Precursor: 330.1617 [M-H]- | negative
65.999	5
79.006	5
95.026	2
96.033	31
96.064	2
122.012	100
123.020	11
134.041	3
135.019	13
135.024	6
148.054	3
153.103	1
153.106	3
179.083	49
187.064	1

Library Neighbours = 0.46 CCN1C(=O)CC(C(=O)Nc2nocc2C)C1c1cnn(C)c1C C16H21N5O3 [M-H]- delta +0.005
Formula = C18H22FN3O2
Precursor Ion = C18H21FN3O2-
Smiles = CC(C)Cn1[nH]c(CC(=O)N2CCc3ccc(F)cc3C2)cc1=O
Instrument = Bruker timsTOF Pro 2
Collision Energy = 60 eV
Ccs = 181.7
